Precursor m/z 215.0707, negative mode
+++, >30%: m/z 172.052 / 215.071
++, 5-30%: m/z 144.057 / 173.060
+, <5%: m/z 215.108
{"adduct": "[M-H]-", "candidate_formulas": "C7H13N4O2P (+1.7 ppm), C11H14F2S (-2.1 ppm), C8H12F4O2 (+2.9 ppm), C13H12O3 (-3.1 ppm), C5H14ClFN4O2 (-4.4 ppm); 7 CHNOPSFCl formulas within 5 ppm", "formula": "C13H12O3", "fragments": "173.060 C11H9O2-, 172.052 C11H8O2-, 144.057 C10H8O-", "np_class": "Polyketides > Naphthalenes", "smiles": "CC(=O)c1c(C)cc2cccc(O)c2c1O", "name": "Nepodin", "reported_from": "Rumex japonicus, Stypandra glauca and others", "instrument": "Orbitrap ID-X", "collision_energy": "merged NCE 20/60"}
